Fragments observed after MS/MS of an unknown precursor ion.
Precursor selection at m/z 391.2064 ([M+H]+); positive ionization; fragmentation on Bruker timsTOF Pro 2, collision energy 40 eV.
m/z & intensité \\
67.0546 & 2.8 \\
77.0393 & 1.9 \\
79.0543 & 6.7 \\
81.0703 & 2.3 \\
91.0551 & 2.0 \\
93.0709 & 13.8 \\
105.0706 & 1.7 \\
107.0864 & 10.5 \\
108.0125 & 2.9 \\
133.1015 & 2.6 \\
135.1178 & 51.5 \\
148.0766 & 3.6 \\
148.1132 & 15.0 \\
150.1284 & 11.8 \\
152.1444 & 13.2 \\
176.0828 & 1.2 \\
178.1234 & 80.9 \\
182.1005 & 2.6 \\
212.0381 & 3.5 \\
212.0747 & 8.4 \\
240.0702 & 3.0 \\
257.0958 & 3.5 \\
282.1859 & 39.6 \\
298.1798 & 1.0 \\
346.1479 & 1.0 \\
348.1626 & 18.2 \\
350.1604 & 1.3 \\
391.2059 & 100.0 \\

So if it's [M+H]+, the molecule itself is 391.2064 - 1.0073 = 390.1991 Da.
10 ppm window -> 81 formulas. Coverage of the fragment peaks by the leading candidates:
C18H31FN2O4S +0.7 ppm, 100%
C21H28ClFN4 +1.2 ppm, 99%
C21H30N2O3S +3.6 ppm, 100%
Fragment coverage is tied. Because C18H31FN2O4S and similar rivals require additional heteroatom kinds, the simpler C21H30N2O3S is chosen (+3.6 ppm; RDBE 8).
Given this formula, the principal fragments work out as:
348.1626 C19H26NO3S+, loss of C2H5N
282.1859 C19H24NO+, loss of C2H7NO2S
178.1234 C11H16NO+, loss of C10H15NO2S
152.1444 C10H18N+, loss of C11H13NO3S
150.1284 C10H16N+, loss of C11H15NO3S
148.1132 C10H14N+, loss of C11H17NO3S
135.1178 C10H15+, loss of C11H16N2O3S
107.0864 C8H11+, loss of C13H20N2O3S
93.0709 C7H9+, loss of C14H22N2O3S
Substructures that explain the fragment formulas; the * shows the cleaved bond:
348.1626 *S(=O)(=O)c1ccc(C(C)C(=O)N2CC3CC4CC(C3)CC2C4)cc1
282.1859 *c1ccc(C(C)C(=O)N2CC3CC4CC(C3)CC2C4)cc1
178.1234 *C(=O)N1CC2CC3CC(C2)CC1C3
152.1444 *N1CC2CC3CC(C2)CC1C3
Taken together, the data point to CC(C(=O)N1CC2CC3CC(C2)CC1C3)c1ccc(S(=O)(=O)N(C)C)cc1 (C21H30N2O3S).
